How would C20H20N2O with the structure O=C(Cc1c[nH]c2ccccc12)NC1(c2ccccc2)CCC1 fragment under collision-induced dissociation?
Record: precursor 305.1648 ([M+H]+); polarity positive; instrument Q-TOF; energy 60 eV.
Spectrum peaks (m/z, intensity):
130.0656	100	C9H8N+
91.0545	44	C7H7+
103.0546	42	C8H7+
116.0622	9	C9H8+
77.0387	8	C6H5+
115.0545	6	C9H7+
131.0864	5	C10H11+
129.0701	4	C10H9+
Ion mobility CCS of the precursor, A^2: 249.8
